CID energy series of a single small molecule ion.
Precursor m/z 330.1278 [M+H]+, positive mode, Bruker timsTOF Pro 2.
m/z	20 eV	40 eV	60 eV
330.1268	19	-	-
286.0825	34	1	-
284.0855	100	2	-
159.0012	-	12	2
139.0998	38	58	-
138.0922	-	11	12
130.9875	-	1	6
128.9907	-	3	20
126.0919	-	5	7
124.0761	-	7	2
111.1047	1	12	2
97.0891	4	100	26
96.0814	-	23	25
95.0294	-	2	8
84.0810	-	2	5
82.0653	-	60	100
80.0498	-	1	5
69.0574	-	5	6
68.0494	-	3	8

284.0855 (C14H16ClFNO2+) dominates at low energy and 82.0653 (C5H8N+) at high energy.
1. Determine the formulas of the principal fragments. 284.0855 C14H16ClFNO2+, 159.0012 C7H5ClFO+, 139.0998 C8H13NO+, 128.9907 C6H3ClF+, 111.1047 C7H13N+, 97.0891 C6H11N+, 96.0814 C6H10N+, 82.0653 C5H8N+
2. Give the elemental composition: C16H21ClFNO3
3. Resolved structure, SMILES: CCOCC1CCCCN1C(=O)COc1ccc(F)c(Cl)c1
